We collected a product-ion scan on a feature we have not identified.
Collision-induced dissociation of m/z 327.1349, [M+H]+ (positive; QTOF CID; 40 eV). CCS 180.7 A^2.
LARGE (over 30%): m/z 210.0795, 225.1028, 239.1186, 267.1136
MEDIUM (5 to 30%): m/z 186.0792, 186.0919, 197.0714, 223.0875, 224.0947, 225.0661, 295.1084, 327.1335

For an [M+H]+ ion, the uncharged species has mass 327.1349 - 1.0073 = 326.1276 Da.
Formula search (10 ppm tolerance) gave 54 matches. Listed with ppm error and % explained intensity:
C18H18N2O4 +3.0 ppm, 100%
C16H15FN6O -4.6 ppm, 96%
C10H22N4O6S +5.0 ppm, 100%
C14H22F3O3P +5.4 ppm, 98%
C12H19N6O3P +6.1 ppm, 96%
Candidate C18H18N2O4 preferred (+3.0 ppm, RDBE 11); candidates such as C10H22N4O6S achieve the same coverage only with more heteroatom kinds.
Main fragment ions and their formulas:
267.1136 C16H15N2O2+, loss of C2H4O2
239.1186 C15H15N2O+, loss of C3H4O3
225.1028 C14H13N2O+, loss of C4H6O3
210.0795 C13H10N2O+, loss of C5H9O3
197.0714 C12H9N2O+, loss of C6H10O3
Identified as o1c(Cc2nc3ccc(C(C)C)cc3c(=O)[nH]2)ccc1C(=O)OC (molecular formula C18H18N2O4).
